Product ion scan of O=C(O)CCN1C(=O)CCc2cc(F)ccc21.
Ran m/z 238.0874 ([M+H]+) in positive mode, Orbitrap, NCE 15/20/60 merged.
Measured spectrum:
220.0770,100.0
178.0663,95.8
166.0662,20.1
150.0711,59.3
135.0476,16.0
130.0648,18.0
124.0554,7.2
55.0177,27.4
